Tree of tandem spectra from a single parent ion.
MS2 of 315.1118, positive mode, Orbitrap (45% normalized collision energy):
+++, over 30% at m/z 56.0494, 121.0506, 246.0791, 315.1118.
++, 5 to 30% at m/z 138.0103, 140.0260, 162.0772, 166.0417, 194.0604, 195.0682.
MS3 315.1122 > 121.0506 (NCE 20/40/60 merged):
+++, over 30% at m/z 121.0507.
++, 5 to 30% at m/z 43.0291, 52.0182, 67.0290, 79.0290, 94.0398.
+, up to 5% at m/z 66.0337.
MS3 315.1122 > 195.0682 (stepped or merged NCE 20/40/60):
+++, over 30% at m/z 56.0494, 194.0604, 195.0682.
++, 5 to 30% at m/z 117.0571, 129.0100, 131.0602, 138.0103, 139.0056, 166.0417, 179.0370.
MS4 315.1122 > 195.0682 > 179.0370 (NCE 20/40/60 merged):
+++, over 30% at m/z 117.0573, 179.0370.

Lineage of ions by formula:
C15H16ClN6+ -(C10H11ClN2)-> C5H5N4+
C15H16ClN6+ -(C5H4N4)-> C10H12ClN2+ -(CH4)-> C9H8ClN2+
Adduct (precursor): [M+H]+
Which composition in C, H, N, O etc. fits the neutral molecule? C15H15ClN6
Structure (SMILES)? Clc1ccc(N2CCN(c3ccc4nncn4n3)CC2)cc1
